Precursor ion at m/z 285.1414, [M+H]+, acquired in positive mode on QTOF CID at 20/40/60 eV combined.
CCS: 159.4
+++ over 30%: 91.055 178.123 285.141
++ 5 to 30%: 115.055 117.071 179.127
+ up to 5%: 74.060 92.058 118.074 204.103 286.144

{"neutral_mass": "284.1336", "precursor_ion": "C14H19F2N2O2+", "fragments": "115.055 C9H7+; 74.060 C3H8NO+", "formula": "C14H18F2N2O2", "rdbe": "6", "groups": "urea; benzene ring; morpholine", "smiles": "O=C(NCC(F)F)N1CCOC(Cc2ccccc2)C1"}
